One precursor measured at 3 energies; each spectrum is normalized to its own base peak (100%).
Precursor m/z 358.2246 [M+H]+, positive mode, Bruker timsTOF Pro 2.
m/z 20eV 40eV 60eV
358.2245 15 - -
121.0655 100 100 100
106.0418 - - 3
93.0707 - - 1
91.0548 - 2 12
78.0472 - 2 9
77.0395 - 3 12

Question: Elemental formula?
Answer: C19H27N5O2
Question: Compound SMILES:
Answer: COc1ccc(Cn2cnc(NC(=O)N3CC(C)CCCC3C)n2)cc1
